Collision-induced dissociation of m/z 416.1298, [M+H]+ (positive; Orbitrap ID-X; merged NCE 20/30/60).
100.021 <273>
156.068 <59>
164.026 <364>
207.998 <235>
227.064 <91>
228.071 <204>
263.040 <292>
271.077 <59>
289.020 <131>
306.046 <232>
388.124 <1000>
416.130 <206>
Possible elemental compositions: C12H26ClN7O3S2 (-0.4 ppm), C18H24ClFN3O3P (-0.6 ppm), C20H22ClN5OS (-2.0 ppm); 89 CHNOPSFCl formulas within 5 ppm. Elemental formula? C20H22ClN5OS. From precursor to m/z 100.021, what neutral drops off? C16H17ClN4O. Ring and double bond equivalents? 12. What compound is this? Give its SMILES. C1CCC(NC(=O)c2sc(-c3nnn(-c4ccc(Cl)cc4)c3C)nc2C)CC1.
